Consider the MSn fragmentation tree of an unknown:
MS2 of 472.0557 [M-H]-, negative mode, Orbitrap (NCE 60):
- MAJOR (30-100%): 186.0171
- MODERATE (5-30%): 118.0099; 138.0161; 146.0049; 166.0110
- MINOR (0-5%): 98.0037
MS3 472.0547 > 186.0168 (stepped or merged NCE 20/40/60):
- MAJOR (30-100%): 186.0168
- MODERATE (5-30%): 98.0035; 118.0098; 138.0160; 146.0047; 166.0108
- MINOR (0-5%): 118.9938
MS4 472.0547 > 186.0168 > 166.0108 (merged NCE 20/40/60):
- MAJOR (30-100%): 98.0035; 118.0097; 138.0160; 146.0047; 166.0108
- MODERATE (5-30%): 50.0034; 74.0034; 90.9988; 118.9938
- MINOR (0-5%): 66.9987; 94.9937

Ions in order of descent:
C20H12F6N3O2S- -(C12H9F3N2OS)-> C8H3F3NO- -(FH)-> C8H2F2NO-
Deduce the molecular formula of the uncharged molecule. C20H13F6N3O2S
Proposed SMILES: CC(C#N)(COc1cc(C#N)ccc1C(F)(F)F)NC(=O)c1ccc(SC(F)(F)F)cc1
Best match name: Monepantel
